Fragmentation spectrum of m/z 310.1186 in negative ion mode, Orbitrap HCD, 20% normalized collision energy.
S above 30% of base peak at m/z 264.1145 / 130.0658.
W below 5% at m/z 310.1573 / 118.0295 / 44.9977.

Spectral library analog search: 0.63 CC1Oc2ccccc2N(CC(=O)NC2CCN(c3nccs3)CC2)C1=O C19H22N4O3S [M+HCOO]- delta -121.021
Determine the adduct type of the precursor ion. [M+HCOO]-
Give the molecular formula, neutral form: C16H15N3O
Fragment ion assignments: 264.1145 C16H14N3O-, 130.0658 C9H8N-, 118.0295 C7H4NO-
Neutral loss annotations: CH2O2 (formic acid from the adduct) to 264.1145
SMILES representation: c1c(C#N)cccc1C(C)C(=O)Nc1cnccc1C
